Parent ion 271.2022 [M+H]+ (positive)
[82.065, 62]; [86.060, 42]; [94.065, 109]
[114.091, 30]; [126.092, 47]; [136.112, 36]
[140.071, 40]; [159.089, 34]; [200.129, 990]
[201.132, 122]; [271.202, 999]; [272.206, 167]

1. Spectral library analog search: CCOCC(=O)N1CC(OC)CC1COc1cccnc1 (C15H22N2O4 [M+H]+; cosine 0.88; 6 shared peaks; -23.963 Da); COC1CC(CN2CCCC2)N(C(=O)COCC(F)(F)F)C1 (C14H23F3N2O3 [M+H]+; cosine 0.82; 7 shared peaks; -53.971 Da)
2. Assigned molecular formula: C14H26N2O3
3. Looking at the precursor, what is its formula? C14H27N2O3+
4. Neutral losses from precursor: C4H9N (pyrrolidine) to 200.129
5. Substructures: amide, methoxy, tertiary amine, pyrrolidine
6. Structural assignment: CCOCC(=O)N1CC(OC)CC1CN1CCCC1
7. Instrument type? Bruker timsTOF Pro 2
8. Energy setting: 20/40/60 eV combined
9. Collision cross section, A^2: 163.7
